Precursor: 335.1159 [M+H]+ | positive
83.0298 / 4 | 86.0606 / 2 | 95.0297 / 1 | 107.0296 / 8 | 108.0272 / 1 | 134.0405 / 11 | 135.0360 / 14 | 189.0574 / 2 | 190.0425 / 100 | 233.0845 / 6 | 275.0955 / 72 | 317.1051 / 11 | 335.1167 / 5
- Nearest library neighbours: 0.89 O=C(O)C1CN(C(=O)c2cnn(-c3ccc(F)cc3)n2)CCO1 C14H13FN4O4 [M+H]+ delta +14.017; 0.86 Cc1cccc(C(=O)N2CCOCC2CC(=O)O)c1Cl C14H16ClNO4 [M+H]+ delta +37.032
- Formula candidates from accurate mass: C15H15FN4O4 (+2.7 ppm), C9H16FN8O3P (+5.8 ppm), C11H24Cl2N2O5 (+7.2 ppm); 79 CHNOPSFCl formulas within 10 ppm
- Neutral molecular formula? C15H15FN4O4
- Structure, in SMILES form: O=C(O)CC1COCCN1C(=O)c1cnn(-c2ccc(F)cc2)n1
- MS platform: Bruker timsTOF Pro 2
- Which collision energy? stepped 20/40/60 eV
- Collision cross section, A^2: 174.7
